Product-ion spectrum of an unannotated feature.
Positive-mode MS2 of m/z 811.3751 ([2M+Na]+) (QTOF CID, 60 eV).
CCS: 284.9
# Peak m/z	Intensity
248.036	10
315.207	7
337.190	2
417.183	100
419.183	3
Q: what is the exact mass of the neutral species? 394.1926
Write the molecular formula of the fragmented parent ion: C40H60N4NaO8S2+
Identify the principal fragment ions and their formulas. 248.036 C10H11NNaO3S+
Which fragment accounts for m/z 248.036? C10H11NNaO3S+
Which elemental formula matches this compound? C20H30N2O4S
What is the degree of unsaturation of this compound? 7
What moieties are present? sulfone; urea; benzene ring; morpholine
What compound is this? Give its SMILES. CC1(C)CN(C(=O)NC(CS(C)(=O)=O)c2ccccc2)CC2(CCCC2)O1
